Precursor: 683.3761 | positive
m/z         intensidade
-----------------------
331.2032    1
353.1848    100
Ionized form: [2M+Na]+
Which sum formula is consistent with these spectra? C19H26N2O3
Instrument: Bruker timsTOF Pro 2
Which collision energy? 20/40/60 eV combined
Collision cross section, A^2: 261.0
